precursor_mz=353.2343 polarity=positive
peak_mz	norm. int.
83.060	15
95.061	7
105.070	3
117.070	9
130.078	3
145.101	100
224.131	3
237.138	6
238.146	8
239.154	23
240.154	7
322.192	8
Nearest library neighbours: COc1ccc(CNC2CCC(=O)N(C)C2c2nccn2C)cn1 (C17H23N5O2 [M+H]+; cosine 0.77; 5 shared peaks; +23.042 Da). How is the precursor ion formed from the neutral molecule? [M+H]+. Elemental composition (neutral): C21H28N4O. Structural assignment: CN1C(=O)CCC(NCc2ccc3c(c2)CCCC3)C1c1nccn1C. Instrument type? Bruker timsTOF Pro 2. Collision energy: 40 eV. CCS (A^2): 184.3.
